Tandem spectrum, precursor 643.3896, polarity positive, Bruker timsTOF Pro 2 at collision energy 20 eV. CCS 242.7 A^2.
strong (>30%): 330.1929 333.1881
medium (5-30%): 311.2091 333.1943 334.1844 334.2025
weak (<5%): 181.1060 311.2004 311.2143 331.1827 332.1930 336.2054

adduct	[2M+Na]+
neutral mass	310.2005
formula	C15H26N4O3
precursor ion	C30H52N8NaO6+
groups	amide; lactam; urea; piperazine
smiles	CC1(C)CN(C(=O)N(C)C)CCN1C(=O)CN1CCCC1=O
